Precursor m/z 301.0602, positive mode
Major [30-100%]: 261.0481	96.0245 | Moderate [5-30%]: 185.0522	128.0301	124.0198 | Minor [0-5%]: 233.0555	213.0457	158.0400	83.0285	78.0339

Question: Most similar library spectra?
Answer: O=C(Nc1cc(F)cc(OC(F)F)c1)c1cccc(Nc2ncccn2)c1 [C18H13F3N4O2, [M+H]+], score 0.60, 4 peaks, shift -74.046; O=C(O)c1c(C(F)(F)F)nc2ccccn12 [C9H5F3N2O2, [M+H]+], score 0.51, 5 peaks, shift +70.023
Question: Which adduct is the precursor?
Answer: [M+H]+
Question: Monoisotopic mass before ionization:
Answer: 300.0522
Question: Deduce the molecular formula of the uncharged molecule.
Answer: C13H8F4N2O2
Question: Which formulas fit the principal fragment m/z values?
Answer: 261.0481 C13H7F2N2O2+, 128.0301 C6H4F2N+, 124.0198 C6H3FNO+, 96.0245 C5H3FN+, 83.0285 C5H4F+
Question: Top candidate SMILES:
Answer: O=C(Nc1ccc(O)cc1F)c1cccnc1C(F)(F)F
Question: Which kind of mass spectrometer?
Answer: Bruker timsTOF Pro 2
Question: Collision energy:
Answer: 40 eV
Question: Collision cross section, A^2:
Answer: 161.6
